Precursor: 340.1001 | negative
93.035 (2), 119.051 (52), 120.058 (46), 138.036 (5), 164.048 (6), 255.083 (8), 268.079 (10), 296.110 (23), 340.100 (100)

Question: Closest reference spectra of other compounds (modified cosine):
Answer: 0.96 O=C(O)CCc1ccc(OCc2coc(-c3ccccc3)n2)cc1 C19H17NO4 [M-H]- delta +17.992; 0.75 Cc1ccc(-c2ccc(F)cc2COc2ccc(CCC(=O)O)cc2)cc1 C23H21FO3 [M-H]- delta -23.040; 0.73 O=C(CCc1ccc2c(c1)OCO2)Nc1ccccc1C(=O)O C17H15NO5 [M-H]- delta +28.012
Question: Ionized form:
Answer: [M-H]-
Question: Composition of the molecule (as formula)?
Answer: C19H16FNO4
Question: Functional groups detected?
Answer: carboxylic acid; benzene ring; aryl fluoride
Question: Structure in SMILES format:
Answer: O=C(O)CCc1ccc(OCc2coc(-c3cccc(F)c3)n2)cc1
Question: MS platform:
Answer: Bruker timsTOF Pro 2
Question: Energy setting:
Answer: stepped 20/40/60 eV
Question: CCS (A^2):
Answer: 182.9
